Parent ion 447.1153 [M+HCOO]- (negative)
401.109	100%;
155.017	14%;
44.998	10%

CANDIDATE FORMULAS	C13H18F4N4O6 (+2.1 ppm), C19H19FN4O3S (+2.3 ppm), C16H18ClF3N6O (-2.9 ppm), C15H18N10S2 (+3.4 ppm), C22H24ClO3P (+4.8 ppm); 92 CHNOPSFCl formulas within 5 ppm
FORMULA	C19H19FN4O3S
SMILES	Cc1ccc(S(=O)(=O)CCC(=O)Nc2ncn(Cc3cccc(F)c3)n2)cc1
INSTRUMENT	Orbitrap ID-X
COLLISION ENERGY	NCE 15%
